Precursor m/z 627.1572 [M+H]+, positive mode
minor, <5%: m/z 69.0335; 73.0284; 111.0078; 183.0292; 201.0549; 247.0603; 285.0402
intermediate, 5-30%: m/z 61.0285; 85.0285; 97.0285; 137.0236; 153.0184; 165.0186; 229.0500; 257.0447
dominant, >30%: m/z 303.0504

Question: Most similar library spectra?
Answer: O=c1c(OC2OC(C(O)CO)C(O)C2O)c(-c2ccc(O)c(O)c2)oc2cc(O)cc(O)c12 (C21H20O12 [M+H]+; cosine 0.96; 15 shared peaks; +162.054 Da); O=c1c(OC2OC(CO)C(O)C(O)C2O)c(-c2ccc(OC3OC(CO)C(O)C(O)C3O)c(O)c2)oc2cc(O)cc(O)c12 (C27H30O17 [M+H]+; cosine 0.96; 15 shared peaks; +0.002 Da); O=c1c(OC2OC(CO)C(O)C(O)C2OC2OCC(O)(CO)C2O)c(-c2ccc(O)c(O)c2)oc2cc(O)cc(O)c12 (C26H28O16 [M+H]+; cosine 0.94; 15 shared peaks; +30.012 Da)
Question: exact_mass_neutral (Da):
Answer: 626.1483
Question: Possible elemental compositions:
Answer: C22H39Cl2F2N4O4PS2 (+0.6 ppm), C25H32ClF4N4O4PS (-1.2 ppm), C27H30O17 (+2.6 ppm); 560 CHNOPSFCl formulas within 5 ppm
Question: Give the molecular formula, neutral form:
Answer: C27H30O17
Question: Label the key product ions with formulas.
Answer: 303.0504 C15H11O7+; 85.0285 C4H5O2+; 61.0285 C2H5O2+
Question: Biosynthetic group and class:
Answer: Shikimates and Phenylpropanoids; Flavonoids; Flavonols
Question: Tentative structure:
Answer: OC1C(O)C(Oc2c(-c3ccc(O)c(O)c3)oc3cc(O)cc(O)c3c2=O)OC(CO)C1OC1OC(CO)C(O)C(O)C1O
Question: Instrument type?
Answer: Orbitrap ID-X
Question: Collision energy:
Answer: NCE 60
